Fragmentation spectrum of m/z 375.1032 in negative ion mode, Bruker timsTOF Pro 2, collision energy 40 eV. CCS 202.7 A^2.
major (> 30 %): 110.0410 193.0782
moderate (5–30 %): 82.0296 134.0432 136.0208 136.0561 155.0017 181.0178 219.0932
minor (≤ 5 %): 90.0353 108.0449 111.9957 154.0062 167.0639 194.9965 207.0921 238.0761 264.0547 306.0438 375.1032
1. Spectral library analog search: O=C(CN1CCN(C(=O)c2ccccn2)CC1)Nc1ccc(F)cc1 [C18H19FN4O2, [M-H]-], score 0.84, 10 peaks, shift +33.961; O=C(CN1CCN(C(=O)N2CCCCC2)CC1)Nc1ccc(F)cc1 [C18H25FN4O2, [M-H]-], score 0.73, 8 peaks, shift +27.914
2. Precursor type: [M-H]-
3. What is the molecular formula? C18H18ClFN4O2
4. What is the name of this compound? 2-[4-(5-chloropyridine-2-carbonyl)piperazin-1-yl]-N-(4-fluorophenyl)acetamide
5. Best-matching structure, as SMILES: O=C(CN1CCN(C(=O)c2ccc(Cl)cn2)CC1)Nc1ccc(F)cc1
